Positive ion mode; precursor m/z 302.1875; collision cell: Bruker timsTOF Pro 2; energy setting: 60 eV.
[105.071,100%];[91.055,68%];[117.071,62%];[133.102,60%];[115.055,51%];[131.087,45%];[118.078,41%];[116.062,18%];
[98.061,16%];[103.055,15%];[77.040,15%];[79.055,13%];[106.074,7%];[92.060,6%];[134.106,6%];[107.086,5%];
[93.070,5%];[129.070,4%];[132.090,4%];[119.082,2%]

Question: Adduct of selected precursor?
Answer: [M+H]+
Question: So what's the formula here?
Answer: C17H23N3O2
Question: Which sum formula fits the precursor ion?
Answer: C17H24N3O2+
Question: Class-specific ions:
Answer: 91.055 = benzyl/tropylium, 77.040 = phenyl
Question: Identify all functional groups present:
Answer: urea, benzene ring
Question: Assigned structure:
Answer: Cc1cc(C)cc(C(C)NC(=O)NCc2c(C)noc2C)c1
